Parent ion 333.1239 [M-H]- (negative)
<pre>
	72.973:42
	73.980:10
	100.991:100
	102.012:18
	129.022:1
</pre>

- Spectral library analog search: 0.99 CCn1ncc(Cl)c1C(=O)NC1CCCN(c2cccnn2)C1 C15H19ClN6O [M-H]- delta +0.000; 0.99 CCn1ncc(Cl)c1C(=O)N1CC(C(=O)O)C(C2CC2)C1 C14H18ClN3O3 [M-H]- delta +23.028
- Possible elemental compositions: C15H19ClN6O (+0.9 ppm), C15H18F4N2O2 (+2.2 ppm), C16H14N8O (+6.3 ppm), C12H22F4N2O2S (-7.9 ppm); 64 CHNOPSFCl formulas within 10 ppm
- Formula: C15H19ClN6O
- Peak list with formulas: 100.991 C3H2ClN2-
- Structure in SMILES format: CCn1ncc(Cl)c1C(=O)NCC1CCCN1c1cccnn1
- Instrument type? Bruker timsTOF Pro 2
- Collision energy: 60 eV
- Collision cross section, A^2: 179.7
